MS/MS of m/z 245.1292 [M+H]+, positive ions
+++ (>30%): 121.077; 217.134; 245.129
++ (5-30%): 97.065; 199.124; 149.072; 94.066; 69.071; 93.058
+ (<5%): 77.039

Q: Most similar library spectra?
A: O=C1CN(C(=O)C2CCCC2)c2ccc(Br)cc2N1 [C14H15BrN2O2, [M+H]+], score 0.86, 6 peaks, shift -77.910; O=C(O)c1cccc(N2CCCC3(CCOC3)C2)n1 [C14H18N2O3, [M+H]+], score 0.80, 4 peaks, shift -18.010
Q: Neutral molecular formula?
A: C14H16N2O2
Q: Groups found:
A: amide; lactam; benzene ring
Q: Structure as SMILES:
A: O=C1CN(C(=O)C2CCCC2)c2ccccc2N1
Q: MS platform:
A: Bruker timsTOF Pro 2
Q: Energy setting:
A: stepped 20/40/60 eV
Q: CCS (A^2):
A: 154.7
